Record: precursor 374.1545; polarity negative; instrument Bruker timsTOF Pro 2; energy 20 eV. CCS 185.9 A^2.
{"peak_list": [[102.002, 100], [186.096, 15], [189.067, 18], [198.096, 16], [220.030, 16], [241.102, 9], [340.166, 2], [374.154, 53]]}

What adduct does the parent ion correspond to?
[M-H]-
Which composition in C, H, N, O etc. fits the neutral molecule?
C19H25N3O3S
Annotation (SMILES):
c1c(OC)cccc1-c1noc(CSCC(=O)NC2CCCCC2C)n1
